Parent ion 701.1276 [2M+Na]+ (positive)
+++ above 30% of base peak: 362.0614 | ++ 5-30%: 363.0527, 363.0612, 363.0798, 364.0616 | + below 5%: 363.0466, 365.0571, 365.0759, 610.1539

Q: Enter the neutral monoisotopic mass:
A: 339.0696
Q: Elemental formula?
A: C16H18ClNO3S
Q: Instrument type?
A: Bruker timsTOF Pro 2
Q: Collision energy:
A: 20 eV
Q: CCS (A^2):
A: 246.4
